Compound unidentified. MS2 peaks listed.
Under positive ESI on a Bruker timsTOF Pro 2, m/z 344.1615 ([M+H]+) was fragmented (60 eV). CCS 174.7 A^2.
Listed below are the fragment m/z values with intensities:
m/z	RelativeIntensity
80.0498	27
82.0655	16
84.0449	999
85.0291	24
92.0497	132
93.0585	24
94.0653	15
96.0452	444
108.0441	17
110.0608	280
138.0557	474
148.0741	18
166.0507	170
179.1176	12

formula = C18H21N3O4
smiles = O1CCC(N(C)C(=O)Cn2c(C)cc(O)cc2=O)C1c1cccnc1
